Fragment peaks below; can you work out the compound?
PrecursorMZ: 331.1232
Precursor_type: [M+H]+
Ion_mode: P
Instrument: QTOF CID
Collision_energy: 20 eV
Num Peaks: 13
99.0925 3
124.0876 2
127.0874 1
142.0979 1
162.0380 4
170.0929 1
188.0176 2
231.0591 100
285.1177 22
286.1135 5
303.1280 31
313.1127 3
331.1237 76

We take [M+H]+, so the intact neutral weighs 331.1232 - 1.0073 = 330.1159 Da.
Tolerance 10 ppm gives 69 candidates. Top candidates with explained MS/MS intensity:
C10H17F3N4O5 +2.5 ppm, 100%
C16H18N4O2S +2.7 ppm, 100%
C15H20ClFN2O3 +3.9 ppm, 95%
C13H16F2N4O4 +5.9 ppm, 99%
C16H18N4O2S and C10H17F3N4O5 tie on the fragments. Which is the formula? C16H18N4O2S (+2.7 ppm, RDBE 10).
Main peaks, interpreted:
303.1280 C15H19N4OS+, loss of carbon monoxide (CO)
285.1177 C15H17N4S+, loss of CH2O2
231.0591 C12H11N2OS+, loss of C4H8N2O
162.0380 C9H8NS+, loss of C7H11N3O2
Structural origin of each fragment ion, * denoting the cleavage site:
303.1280 *CN(CCN*)CCNC(=O)c1nc(-c2ccccc2)cs1
231.0591 *CCNC(=O)c1nc(-c2ccccc2)cs1
162.0380 *c1nc(-c2ccccc2)cs1
Record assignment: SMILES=O=C1CN(CCNC(=O)c2nc(-c3ccccc3)cs2)CCN1; formula=C16H18N4O2S
